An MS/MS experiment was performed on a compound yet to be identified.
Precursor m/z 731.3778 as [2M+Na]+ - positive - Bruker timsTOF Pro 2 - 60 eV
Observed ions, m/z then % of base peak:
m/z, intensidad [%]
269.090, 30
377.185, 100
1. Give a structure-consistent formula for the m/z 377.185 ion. C21H26N2NaO3+
2. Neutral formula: C21H26N2O3
3. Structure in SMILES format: CC(=O)NC(Cc1c[nH]c2ccccc12)C(=O)OCC1CC2CCC1C2
